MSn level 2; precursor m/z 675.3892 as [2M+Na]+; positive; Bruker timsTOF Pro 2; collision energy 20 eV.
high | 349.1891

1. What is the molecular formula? C20H26N2O2
